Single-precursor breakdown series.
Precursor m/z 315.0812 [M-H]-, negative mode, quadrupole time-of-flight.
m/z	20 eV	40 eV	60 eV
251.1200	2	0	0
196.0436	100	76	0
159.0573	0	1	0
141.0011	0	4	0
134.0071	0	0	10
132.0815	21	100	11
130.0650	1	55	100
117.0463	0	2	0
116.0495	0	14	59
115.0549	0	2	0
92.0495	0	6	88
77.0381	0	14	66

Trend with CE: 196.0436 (C9H10NO2S-) dominant early, 130.0650 (C9H8N-) dominant late.
Q: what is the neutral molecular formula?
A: C16H16N2O3S
Q: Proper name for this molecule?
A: 1,1-dioxo-N-phenyl-2,3,4,5-tetrahydro-1lambda6,4-benzothiazepine-4-carboxamide
Q: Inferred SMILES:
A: N1(C(=O)Nc2ccccc2)CCS(=O)(=O)c2ccccc2C1
